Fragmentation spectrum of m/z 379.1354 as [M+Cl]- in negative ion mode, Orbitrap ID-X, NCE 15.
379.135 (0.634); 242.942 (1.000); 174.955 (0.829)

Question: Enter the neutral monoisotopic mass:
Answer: 344.1671
Question: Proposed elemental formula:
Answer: C18H24N4OS
